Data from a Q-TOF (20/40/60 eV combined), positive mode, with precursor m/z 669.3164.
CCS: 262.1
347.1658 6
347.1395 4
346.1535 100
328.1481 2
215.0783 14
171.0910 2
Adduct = [2M+Na]+
Neutral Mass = 323.1634
Formula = C19H21N3O2
Smiles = O=C(NC1c2ccccc2CC1O)c1cc(N2CCCC2)ccn1
